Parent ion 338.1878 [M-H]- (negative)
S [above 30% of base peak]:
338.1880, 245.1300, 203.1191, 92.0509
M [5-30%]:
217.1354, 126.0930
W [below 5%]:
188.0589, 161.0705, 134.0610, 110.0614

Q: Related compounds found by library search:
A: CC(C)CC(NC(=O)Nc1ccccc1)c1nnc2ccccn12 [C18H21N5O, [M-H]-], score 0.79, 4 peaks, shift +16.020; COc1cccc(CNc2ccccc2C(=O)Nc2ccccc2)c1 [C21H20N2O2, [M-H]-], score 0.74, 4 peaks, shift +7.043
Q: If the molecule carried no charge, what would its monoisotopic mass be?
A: 339.1947
Q: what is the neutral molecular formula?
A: C20H25N3O2
Q: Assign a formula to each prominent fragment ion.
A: 245.1300 C14H17N2O2-; 203.1191 C12H15N2O-; 92.0509 C6H6N-
Q: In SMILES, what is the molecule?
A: c1ccccc1NC(=O)CN(CC(=O)Nc1ccccc1)CC(C)C
Q: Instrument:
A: Bruker timsTOF Pro 2
Q: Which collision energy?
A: 20 eV
Q: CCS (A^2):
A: 186.5
